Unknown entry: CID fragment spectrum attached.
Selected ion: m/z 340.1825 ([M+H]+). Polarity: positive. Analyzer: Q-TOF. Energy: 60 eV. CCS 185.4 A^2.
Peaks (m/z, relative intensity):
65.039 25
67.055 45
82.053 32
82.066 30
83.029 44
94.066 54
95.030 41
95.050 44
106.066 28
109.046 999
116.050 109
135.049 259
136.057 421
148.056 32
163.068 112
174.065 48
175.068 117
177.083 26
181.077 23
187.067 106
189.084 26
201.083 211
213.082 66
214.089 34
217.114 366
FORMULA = C20H22FN3O
SMILES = CC(C)C#CC(=O)N1CC(C)(C)C1c1nccn1-c1cccc(F)c1
NAME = 1-{2-[1-(3-fluorophenyl)-1H-imidazol-2-yl]-3,3-dimethylazetidin-1-yl}-4-methylpent-2-yn-1-one
